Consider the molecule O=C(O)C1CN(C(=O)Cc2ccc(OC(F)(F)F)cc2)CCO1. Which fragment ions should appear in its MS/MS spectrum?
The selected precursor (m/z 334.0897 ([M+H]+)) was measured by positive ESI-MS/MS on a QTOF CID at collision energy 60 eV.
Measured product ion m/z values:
175.0370:100 109.0453:52 86.0599:39 68.9949:26 83.0285:9 133.0640:7 199.0486:6
Ion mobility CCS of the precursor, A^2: 171.0
